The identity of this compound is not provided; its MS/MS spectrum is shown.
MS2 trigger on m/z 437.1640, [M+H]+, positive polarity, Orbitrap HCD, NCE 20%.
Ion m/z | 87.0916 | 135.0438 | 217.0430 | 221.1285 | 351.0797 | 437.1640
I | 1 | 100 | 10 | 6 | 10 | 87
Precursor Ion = C23H25N4O3S+
Formula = C23H24N4O3S
Rdbe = 14
Smiles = O=C(Cc1csc(Nc2ccccc2)n1)N1CCN(Cc2ccc3c(c2)OCO3)CC1
